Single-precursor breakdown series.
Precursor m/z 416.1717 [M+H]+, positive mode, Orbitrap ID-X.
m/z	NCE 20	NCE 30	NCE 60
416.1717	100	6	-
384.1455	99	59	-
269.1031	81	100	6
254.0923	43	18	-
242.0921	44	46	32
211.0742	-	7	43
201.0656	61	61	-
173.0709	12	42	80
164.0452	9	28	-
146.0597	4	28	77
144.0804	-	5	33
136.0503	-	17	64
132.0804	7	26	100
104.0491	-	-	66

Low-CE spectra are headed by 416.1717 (C23H22N5O3+); high-CE spectra are headed by 132.0804 (C9H10N+).
{"formula": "C23H21N5O3", "smiles": "N1(C(=O)Cn2nc3cc(COC)nc(-c4ccccc4)n3c2=O)CCc2ccccc21"}
